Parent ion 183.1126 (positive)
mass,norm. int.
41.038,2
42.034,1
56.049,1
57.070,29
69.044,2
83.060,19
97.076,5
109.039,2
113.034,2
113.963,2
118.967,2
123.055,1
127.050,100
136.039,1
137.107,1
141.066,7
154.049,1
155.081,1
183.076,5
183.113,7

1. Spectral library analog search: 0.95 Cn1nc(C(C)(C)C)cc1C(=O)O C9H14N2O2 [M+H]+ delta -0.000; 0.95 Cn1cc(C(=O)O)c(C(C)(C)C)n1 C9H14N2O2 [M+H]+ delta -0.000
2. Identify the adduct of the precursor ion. [M+H]+
3. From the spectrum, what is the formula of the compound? C9H14N2O2
4. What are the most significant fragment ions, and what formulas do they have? 127.050 C5H7N2O2+; 83.060 C4H7N2+; 57.070 C4H9+
5. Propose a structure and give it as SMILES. Cc1nn(C(C)(C)C)cc1C(=O)O
6. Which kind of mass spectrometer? Orbitrap ID-X
7. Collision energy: NCE 30%
